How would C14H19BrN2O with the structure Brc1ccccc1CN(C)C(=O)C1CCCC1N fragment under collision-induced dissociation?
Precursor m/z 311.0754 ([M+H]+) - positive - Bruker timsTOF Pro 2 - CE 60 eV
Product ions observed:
67.0544	133 (C5H7+)
69.0702	29 (C5H9+)
84.0810	125 (C5H10N+)
89.0387	269 (C7H5+)
90.0465	543 (C7H6+)
95.0493	31 (C6H7O+)
168.9652	999 (C7H6Br+)
